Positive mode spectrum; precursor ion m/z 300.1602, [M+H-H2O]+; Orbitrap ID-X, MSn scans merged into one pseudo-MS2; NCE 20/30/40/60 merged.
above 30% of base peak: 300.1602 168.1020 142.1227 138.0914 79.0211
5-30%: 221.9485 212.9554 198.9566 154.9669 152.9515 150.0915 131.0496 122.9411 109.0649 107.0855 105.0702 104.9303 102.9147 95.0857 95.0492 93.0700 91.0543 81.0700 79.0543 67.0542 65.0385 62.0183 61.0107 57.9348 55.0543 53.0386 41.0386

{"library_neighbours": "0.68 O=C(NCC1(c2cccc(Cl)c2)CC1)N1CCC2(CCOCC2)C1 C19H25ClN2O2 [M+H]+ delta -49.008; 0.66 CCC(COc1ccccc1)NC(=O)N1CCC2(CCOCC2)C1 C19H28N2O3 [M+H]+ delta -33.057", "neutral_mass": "317.1627", "formula": "C18H23NO4", "rdbe": "8", "smiles": "O=C(O)C(CC(=O)N1CCC2(CCOCC2)C1)c1ccccc1"}
